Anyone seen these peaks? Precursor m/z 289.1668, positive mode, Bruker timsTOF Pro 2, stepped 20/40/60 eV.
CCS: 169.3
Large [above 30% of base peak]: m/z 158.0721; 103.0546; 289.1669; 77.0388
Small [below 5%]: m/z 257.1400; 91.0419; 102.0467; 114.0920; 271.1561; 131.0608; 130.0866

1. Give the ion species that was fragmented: [M+H]+
2. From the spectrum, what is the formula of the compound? C15H20N4O2
3. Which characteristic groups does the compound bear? alcohol, methoxy, tertiary amine, benzene ring, pyrrolidine
4. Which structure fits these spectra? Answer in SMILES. c1ccccc1-n1ncc(CN2CC(OC)CC2CO)n1
5. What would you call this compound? [(2S,4S)-4-methoxy-1-[(2-phenyl-2H-1,2,3-triazol-4-yl)methyl]pyrrolidin-2-yl]methanol
